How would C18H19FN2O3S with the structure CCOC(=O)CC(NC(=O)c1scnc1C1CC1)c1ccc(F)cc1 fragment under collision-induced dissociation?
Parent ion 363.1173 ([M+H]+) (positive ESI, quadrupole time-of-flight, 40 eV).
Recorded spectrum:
- 125.0402   100
- 152.0169   77
- 124.0221   56
- 153.0715   43
- 123.0611   37
- 97.0113   31
- 103.0549   25
- 126.0389   22
- 169.0437   21
- 98.0072   21
- 109.0454   18
- 97.0455   18
Collision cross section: 188.3
